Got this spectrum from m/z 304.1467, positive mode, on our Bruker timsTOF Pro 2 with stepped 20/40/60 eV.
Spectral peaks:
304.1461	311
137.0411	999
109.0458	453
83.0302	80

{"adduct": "[M+H]+", "neutral_mass": "303.1383", "precursor_ion": "C16H19FN3O2+", "fragments": "137.0411 C8H6FO+, 109.0458 C7H6F+", "diagnostic_ions": "109.0458 = fluorobenzyl", "formula": "C16H18FN3O2", "rdbe": "9", "groups": "amide, benzene ring, piperidine, aryl fluoride", "smiles": "Cc1noc(C2CCCN(C(=O)c3ccc(C)c(F)c3)C2)n1"}
